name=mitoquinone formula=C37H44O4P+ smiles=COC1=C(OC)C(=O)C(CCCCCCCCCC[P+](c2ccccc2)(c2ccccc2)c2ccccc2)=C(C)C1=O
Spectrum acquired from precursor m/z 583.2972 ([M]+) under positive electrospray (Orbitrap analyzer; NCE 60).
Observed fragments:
185.0519 8 C12H10P+
199.0674 20 C13H12P+
261.0831 6 C18H14P+
262.0910 51 C18H15P+
275.0992 32 C19H16P+
289.1150 38 C20H18P+
317.1464 5 C22H22P+
331.1615 6 C23H24P+
345.1772 8 C24H26P+
387.2247 16 C27H32P+
441.2714 100 C31H38P+
497.2611 40 C33H38O2P+
